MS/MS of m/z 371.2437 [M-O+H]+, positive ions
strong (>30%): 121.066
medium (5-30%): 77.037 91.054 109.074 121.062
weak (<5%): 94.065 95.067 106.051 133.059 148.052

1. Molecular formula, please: C21H30N4O3
2. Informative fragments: 91.054 = benzyl/tropylium, 77.037 = phenyl
3. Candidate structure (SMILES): CCCOc1ccc(CNC(=O)N2CCOC(C)(c3cnn(C)c3)C2)c(C)c1
4. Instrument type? Bruker timsTOF Pro 2
5. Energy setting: 60 eV
6. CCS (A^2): 199.5
